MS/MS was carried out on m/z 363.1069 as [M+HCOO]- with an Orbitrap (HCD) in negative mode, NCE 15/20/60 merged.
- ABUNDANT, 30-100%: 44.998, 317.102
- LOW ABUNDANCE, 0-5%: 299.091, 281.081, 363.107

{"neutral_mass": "318.1103", "fragments": "317.102 C17H17O6-; 299.091 C17H15O5-; 281.081 C17H13O4-", "neutral_losses": "CH2O2 (formic acid from the adduct) to 317.102", "formula": "C17H18O6", "groups": "alcohol, benzene ring", "name": "Agarotetrol", "smiles": "O=c1cc(CCc2ccccc2)oc2c1C(O)C(O)C(O)C2O", "main_family": "Thymelaeaceae"}
